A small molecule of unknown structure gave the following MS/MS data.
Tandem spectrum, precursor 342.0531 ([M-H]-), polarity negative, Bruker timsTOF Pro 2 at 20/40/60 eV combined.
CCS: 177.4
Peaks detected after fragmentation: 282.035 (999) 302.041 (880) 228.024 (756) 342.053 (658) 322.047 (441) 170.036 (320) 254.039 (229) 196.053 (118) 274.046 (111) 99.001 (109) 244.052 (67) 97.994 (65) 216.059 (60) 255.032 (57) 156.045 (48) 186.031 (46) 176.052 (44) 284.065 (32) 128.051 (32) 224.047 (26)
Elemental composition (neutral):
C14H12F3N3O2S
Hydrogen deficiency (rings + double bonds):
9
Elucidated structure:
O=C(CCC(F)(F)F)Nc1ccc(C(=O)Nc2nccs2)cc1
What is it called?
N-(1,3-thiazol-2-yl)-4-(4,4,4-trifluorobutanamido)benzamide
